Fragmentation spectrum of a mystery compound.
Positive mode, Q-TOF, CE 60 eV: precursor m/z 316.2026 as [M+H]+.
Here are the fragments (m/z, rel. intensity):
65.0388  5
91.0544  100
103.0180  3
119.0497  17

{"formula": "C18H25N3O2", "groups": "amide, urea, benzene ring, piperazine", "smiles": "Cc1ccccc1C(=O)N1CCN2C(=O)N(CC(C)C)CC2C1"}
